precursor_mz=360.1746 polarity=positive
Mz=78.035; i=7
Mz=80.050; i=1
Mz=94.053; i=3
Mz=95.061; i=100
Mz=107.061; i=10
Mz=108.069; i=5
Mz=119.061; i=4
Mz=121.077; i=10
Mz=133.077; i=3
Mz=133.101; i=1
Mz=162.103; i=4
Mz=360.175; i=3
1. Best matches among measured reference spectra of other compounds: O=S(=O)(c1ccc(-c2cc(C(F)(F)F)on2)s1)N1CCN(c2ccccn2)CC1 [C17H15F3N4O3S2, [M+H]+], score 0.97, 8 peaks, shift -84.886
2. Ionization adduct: [M+H]+
3. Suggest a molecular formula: C19H25N3O2S
4. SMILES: CCC(C)c1ccc(S(=O)(=O)N2CCN(c3ccccn3)CC2)cc1
5. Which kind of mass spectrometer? Bruker timsTOF Pro 2
6. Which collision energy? 40 eV
7. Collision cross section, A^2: 188.6
